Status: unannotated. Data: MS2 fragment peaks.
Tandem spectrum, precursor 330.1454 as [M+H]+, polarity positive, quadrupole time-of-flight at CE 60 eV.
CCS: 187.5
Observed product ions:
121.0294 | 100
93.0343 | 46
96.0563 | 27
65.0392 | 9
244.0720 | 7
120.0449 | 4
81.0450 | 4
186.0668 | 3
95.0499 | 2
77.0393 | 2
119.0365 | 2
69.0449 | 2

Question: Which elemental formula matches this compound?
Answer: C17H19N3O4
Question: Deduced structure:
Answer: O=C(O)Cn1ccc(NC(=O)c2ccc(OC3CCCC3)cc2)n1
